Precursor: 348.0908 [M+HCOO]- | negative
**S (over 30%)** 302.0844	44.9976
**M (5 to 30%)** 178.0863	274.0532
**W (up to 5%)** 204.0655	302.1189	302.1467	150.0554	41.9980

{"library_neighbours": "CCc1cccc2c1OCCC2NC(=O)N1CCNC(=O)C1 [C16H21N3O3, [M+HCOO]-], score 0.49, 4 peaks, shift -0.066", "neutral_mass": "303.0929", "candidate_formulas": "C16H17NO3S (-1.0 ppm), C14H11F2N5O (-1.9 ppm), C17H10FN5 (+1.9 ppm), C13H18FNO4S (-4.8 ppm); 24 CHNOPSFCl formulas within 5 ppm", "formula": "C16H17NO3S", "precursor_ion": "C17H18NO5S-", "fragments": "302.0844 C16H16NO3S-; 274.0532 C14H12NO3S-", "smiles": "C1(O)(CNC(=O)Cc2cccs2)CCOc2ccccc21", "instrument": "Orbitrap ID-X", "collision_energy": "NCE 20"}
